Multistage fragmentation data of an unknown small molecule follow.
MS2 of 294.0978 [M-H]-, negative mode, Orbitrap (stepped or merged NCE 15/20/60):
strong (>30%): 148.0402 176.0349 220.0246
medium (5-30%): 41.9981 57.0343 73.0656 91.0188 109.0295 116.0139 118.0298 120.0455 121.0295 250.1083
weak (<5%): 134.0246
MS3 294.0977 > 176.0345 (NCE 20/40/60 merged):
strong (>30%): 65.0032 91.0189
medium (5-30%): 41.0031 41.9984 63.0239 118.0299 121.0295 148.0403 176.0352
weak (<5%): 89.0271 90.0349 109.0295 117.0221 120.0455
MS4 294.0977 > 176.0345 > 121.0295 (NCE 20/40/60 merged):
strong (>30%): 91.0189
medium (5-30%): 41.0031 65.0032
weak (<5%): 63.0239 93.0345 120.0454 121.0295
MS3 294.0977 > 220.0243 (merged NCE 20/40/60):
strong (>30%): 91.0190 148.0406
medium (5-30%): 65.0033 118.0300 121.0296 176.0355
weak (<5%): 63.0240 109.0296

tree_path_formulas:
C14H16NO6- -(C5H10O3)-> C9H6NO3- -(C2HNO)-> C7H5O2-
C14H16NO6- -(C4H10O)-> C10H6NO5-
{"formula": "C14H17NO6", "smiles": "CC(C)(C)OC(=O)NC(C(=O)O)c1ccc2c(c1)OCO2"}
